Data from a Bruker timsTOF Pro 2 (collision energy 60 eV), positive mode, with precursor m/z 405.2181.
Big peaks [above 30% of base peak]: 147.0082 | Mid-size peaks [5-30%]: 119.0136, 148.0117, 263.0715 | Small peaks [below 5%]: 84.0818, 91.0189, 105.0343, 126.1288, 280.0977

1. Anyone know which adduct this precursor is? [M+H]+
2. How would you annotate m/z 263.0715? C17H11O3+
3. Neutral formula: C25H28N2O3
4. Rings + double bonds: 13
5. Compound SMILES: Cc1c(-c2ccccc2)oc2c(C(=O)NC3CCN(C(C)C)CC3)cccc2c1=O
6. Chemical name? 3-methyl-4-oxo-2-phenyl-N-[1-(propan-2-yl)piperidin-4-yl]-4H-chromene-8-carboxamide
